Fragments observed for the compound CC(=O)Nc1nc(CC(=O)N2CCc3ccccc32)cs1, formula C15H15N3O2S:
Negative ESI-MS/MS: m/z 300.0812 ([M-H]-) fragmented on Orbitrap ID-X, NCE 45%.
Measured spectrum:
41.014 2.7 / 57.975 38.6 / 65.998 3.3 / 83.024 100.0 / 111.002 2.4 = C4H3N2S- / 111.986 2.0 = C4H2NOS- / 112.993 2.8 / 113.017 12.8 = C4H5N2S- / 114.001 2.0 / 116.050 3.0 = C8H6N- / 118.066 7.2 = C8H8N- / 137.989 9.1 = C5H2N2OS- / 138.996 37.5 = C5H3N2OS- / 155.004 18.2 / 155.028 8.8 = C6H7N2OS- / 181.007 42.8 = C7H5N2O2S- / 185.071 2.3 / 231.059 13.5 = C12H11N2OS- / 258.070 9.8 = C13H12N3OS- / 300.080 17.0 = C15H14N3O2S-
